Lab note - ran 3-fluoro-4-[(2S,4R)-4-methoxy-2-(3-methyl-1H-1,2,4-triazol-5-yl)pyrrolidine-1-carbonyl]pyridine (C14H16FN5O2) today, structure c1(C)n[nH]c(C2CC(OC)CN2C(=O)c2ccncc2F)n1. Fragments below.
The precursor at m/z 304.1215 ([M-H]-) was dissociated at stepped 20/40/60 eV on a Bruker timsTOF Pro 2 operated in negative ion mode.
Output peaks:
* 76.0173  43
* 120.0567  57
* 183.0685  56
* 198.0410  43
* 199.0636  125
* 209.0592  43
* 211.0635  99
* 212.0699  378
* 222.0782  139
* 224.0936  235
* 226.0703  71
* 226.0768  35
* 234.0804  37
* 252.0898  1000
* 269.0919  73
* 284.1158  722
Collision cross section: 189.4
